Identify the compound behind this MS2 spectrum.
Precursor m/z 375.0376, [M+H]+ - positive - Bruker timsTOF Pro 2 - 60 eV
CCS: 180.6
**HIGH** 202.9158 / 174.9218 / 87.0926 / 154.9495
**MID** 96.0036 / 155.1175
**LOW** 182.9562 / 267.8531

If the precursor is [M+H]+, then M = 375.0376 - 1.0073 = 374.0303 Da.
Allowing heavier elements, C14H19BrN2O3S fits at +0.9 ppm (RDBE 6).
Fragment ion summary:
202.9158 C6H4BrOS+, loss of C8H16N2O2
174.9218 C5H4BrS+, loss of C9H16N2O3
155.1175 C8H15N2O+, loss of C6H5BrO2S
154.9495 C6H4Br+, loss of C8H16N2O3S
96.0036 C5H4S+, loss of C9H16BrN2O3
87.0926 C4H11N2+, loss of C10H9BrO3S
Taken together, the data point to CC(CS(=O)(=O)c1ccc(Br)cc1)C(=O)N1CCC(N)C1 (C14H19BrN2O3S).
